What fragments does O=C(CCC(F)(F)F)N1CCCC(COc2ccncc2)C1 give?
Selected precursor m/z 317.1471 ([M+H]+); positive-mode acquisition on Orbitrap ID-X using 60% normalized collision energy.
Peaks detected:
- 44.0493 = 0.39 [C2H6N+]
- 56.0492 = 0.03 [C3H6N+]
- 69.0695 = 0.05 [C5H9+]
- 70.0648 = 0.05 [C4H8N+]
- 77.0194 = 0.03 [C3H3F2+]
- 79.0538 = 0.03 [C6H7+]
- 81.0695 = 0.07 [C6H9+]
- 96.0440 = 0.11 [C5H6NO+]
- 98.0960 = 1.00 [C6H12N+]
- 125.0205 = 0.07 [C4H4F3O+]
- 222.1098 = 0.02 [C10H15F3NO+]
